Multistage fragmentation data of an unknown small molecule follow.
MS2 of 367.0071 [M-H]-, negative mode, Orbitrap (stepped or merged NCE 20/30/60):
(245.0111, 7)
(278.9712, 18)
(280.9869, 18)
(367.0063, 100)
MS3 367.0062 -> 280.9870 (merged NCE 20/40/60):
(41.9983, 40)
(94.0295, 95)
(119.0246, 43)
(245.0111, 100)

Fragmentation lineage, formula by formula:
C16H13Cl2N2O2S- -(C4H6S)-> C12H7Cl2N2O2-
1. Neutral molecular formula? C16H14Cl2N2O2S
2. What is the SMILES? O=C(Nc1cccc(Cl)c1Cl)c1ccc(OC2CCSC2)nc1
